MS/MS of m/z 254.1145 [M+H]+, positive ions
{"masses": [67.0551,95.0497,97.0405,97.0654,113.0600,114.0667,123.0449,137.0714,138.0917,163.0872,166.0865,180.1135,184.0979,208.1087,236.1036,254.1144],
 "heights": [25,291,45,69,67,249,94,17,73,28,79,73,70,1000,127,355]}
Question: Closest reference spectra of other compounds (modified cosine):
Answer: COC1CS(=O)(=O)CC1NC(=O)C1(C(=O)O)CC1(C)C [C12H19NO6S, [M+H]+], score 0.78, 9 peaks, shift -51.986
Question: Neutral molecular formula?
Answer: C11H15N3O4
Question: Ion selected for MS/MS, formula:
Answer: C11H16N3O4+
Question: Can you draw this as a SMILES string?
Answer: n1ocnc1C(C)NC(=O)C1(C(=O)O)CC1(C)C
Question: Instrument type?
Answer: Bruker timsTOF Pro 2
Question: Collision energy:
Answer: 20 eV
Question: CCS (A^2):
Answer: 154.7
